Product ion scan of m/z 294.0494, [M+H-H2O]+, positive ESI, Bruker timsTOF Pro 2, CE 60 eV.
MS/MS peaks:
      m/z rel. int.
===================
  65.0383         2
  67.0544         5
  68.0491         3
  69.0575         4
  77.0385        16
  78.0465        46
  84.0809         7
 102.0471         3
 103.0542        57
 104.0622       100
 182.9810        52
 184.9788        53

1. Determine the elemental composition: C14H18BrNO2
2. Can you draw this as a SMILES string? Cc1cc(Br)ccc1CC(=O)NCC(O)C1CC1
3. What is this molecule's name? 2-(4-bromo-2-methylphenyl)-N-(2-cyclopropyl-2-hydroxyethyl)acetamide
